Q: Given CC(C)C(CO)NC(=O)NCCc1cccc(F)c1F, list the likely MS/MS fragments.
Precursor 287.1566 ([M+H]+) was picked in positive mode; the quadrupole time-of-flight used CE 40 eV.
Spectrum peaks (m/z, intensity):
| m/z | rel. int. |
|---|---|
| 69.0705 | 788 |
| 86.0966 | 142 |
| 87.0807 | 118 |
| 91.0546 | 31 |
| 101.0387 | 131 |
| 104.1074 | 999 |
| 121.0462 | 152 |
| 129.0462 | 23 |
| 141.0519 | 862 |
